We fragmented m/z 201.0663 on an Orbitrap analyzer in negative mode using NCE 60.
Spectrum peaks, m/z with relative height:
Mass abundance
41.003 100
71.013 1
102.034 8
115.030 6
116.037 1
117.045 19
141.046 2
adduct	[M-H]-
neutral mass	202.0742
precursor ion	C11H9N2O2-
fragments	117.045 C7H5N2-; 102.034 C7H4N-; 41.003 C2HO-
formula	C11H10N2O2
rdbe	8
groups	carboxylic acid; aniline nitrogen; nitrile; benzene ring
smiles	C1C(C(=O)O)CN1c1ccccc1C#N
name	1-(2-Cyanophenyl)azetidine-3-carboxylic acid
